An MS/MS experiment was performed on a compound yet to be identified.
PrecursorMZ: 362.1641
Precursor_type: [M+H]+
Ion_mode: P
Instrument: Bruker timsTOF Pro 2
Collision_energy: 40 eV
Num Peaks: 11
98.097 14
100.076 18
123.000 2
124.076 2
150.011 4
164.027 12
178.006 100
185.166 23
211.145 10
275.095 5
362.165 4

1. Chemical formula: C19H24ClN3O2
2. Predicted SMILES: O=C(c1cc2ccc(Cl)cc2[nH]1)N1CCCC(CN2CCOCC2)C1
